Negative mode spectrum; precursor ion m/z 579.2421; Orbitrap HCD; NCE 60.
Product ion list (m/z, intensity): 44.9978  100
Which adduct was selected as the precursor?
[M+HCOO]-
Give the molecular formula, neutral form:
C30H32F2N4O3
Key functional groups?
lactam; methoxy; benzene ring; imidazole; aryl fluoride
Inferred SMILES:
n1(C2CCC(OC)CC2)c(C2CCCC(=O)N2c2ccc(F)c(F)c2)nc2cc(-c3c(C)noc3C)ccc21
Which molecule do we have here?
Inobrodib
